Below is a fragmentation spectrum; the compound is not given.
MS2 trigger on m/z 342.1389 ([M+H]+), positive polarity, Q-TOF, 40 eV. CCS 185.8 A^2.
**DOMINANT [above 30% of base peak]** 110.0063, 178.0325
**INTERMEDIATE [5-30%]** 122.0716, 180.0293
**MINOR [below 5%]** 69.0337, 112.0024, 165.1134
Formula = C17H19N5OS
Groups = tertiary amine; aniline nitrogen; piperazine; thiophene; pyrimidine
Smiles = Cc1oc(-c2cccs2)nc1CN1CCN(c2ncccn2)CC1
